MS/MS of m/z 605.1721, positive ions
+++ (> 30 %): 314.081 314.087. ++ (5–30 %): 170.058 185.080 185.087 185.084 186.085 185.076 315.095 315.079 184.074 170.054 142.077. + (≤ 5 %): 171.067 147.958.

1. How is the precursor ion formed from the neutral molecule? [2M+Na]+
2. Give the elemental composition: C15H17NO3S
3. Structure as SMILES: Cc1ccccc1NC(=O)C(C)S(=O)c1ccoc1C
4. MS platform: Bruker timsTOF Pro 2
5. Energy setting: stepped 20/40/60 eV
